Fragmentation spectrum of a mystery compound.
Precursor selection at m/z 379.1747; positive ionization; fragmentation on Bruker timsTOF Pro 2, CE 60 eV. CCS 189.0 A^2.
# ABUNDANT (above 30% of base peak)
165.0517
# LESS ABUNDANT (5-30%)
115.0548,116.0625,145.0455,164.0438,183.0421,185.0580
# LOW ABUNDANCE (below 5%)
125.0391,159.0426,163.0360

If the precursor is [M+H]+, then M = 379.1747 - 1.0073 = 378.1674 Da.
A 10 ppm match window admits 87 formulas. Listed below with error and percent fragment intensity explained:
C14H19FN10O2 -0.6 ppm, 100%
C19H21F3N4O +1.8 ppm, 100%
C15H23N8O2P -1.9 ppm, 100%
C17H18N10O +2.4 ppm, 100%
C19H21F3N4O or C17H18N10O? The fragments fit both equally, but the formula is C19H21F3N4O (+1.8 ppm, RDBE 10).
Explained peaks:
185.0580 C10H8F3+, loss of C9H14N4O
183.0421 C10H6F3+, loss of C9H16N4O
159.0426 C8H6F3+, loss of C11H16N4O
115.0548 C9H7+, loss of C10H15F3N4O
ID: O=C(N1CCCC(Cn2cncn2)C1)C1(c2ccc(C(F)(F)F)cc2)CC1  FORMULA: C19H21F3N4O
